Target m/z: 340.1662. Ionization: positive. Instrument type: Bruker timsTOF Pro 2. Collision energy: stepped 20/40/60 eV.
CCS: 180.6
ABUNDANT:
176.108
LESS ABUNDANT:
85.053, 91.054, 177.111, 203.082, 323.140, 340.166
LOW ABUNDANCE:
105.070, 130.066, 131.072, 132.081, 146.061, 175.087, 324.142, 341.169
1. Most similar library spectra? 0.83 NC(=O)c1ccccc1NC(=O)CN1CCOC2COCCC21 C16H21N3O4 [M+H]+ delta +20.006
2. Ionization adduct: [M+H]+
3. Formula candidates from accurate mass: C19H21N3O3 (+1.9 ppm), C17H26NO4P (-3.0 ppm), C11H26ClN7OS (-5.6 ppm), C14H21F4N3O2 (+5.7 ppm); 44 CHNOPSFCl formulas within 10 ppm
4. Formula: C19H21N3O3
5. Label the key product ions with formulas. 323.140 C19H19N2O3+, 203.082 C11H11N2O2+, 176.108 C11H14NO+, 91.054 C7H7+, 85.053 C4H7NO+
6. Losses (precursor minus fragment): H3N (ammonia) to 323.140
7. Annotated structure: NC(=O)c1ccccc1NC(=O)CN1CCOCC1c1ccccc1
